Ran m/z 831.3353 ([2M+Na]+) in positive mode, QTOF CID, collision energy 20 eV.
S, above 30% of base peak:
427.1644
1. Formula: C24H24N2O4
2. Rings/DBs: 14
